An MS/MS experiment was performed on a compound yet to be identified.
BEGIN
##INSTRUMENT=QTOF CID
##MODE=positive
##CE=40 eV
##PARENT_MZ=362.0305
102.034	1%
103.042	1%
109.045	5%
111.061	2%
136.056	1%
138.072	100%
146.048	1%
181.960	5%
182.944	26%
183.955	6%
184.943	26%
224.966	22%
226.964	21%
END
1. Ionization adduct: [M+H]+
2. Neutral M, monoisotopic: 361.0226
3. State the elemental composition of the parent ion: C16H14BrFN3O+
4. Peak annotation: 224.966 C8H6BrN2O+; 138.072 C8H9FN+; 109.045 C7H6F+
5. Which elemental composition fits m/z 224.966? C8H6BrN2O+
6. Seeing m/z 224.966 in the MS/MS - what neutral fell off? C8H8FN
7. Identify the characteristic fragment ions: 109.045 = fluorobenzyl
8. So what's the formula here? C16H13BrFN3O
9. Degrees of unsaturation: 11
10. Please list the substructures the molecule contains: aniline nitrogen, benzene ring, aryl fluoride, aryl bromide
11. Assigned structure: n1nc(CNc2cc(F)ccc2C)oc1-c1ccccc1Br
